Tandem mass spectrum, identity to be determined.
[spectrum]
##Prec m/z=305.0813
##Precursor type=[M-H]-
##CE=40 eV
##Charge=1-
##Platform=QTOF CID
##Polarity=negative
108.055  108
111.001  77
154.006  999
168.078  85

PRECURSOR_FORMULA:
C14H14ClN4O2-
Fragment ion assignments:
154.006 C7H5ClNO-; 111.001 C6H4Cl-; 108.055 C5H6N3-
Interpret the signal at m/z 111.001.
C6H4Cl-
Neutral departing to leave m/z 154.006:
C7H9N3O
Formula:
C14H15ClN4O2
Which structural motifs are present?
amide; benzene ring; aryl chloride
Structure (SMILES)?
O=C(NCc1nnc(C2CCOC2)[nH]1)c1cccc(Cl)c1
